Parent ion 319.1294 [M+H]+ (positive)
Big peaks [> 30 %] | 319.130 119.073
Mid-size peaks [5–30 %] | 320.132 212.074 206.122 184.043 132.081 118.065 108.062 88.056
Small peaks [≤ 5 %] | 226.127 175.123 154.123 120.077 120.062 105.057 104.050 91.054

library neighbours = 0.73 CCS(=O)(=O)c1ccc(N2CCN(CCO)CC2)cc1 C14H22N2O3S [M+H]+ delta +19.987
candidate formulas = C14H20F2N2O2S (+2.4 ppm), C13H22ClF3O3 (+3.7 ppm), C11H24FO7P (-7.1 ppm), C8H21Cl2FN8 (-9.1 ppm); 56 CHNOPSFCl formulas within 10 ppm
formula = C14H20F2N2O2S
fragments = 212.074 C10H14NO2S+, 184.043 C8H10NO2S+, 175.123 C11H15N2+, 132.081 C9H10N+, 119.073 C8H9N+, 118.065 C8H8N+, 108.062 C4H8F2N+, 88.056 C4H7FN+
smiles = CCS(=O)(=O)c1ccc(N2CCN(CC(F)F)CC2)cc1
instrument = Bruker timsTOF Pro 2
collision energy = 20/40/60 eV combined
ccs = 179.9
